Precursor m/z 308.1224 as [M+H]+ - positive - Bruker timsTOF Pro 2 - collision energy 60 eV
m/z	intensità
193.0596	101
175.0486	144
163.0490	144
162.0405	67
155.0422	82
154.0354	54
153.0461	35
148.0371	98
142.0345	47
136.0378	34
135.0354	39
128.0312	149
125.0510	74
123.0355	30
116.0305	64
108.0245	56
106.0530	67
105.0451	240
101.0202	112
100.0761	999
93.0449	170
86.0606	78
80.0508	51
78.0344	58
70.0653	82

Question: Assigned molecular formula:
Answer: C12H16F3N3O3
Question: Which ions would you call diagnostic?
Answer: 100.0761 = methylene-morpholinium
Question: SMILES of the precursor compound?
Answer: O=C(Cn1cc(CCO)c(C(F)(F)F)n1)N1CCOCC1
